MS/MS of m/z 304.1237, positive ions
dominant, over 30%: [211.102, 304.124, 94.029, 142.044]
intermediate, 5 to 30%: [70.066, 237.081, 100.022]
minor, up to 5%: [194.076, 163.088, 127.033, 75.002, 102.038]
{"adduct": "[M+H]+", "neutral_mass": "303.1154", "formula": "C14H17N5OS", "precursor_ion": "C14H18N5OS+", "smiles": "c1(C2CC2)nsc(NCC2(NC(=O)c3ccc[nH]3)CC2)n1", "instrument": "Bruker timsTOF Pro 2", "collision_energy": "stepped 20/40/60 eV", "ccs": "171.3"}
